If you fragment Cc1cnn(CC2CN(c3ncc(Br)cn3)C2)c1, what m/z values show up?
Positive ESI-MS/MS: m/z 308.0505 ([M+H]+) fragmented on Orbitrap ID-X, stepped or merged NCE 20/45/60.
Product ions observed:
95.060 8
107.048 5
123.092 4
135.092 16
158.955 3
174.950 2
185.966 80
225.998 58
308.051 100
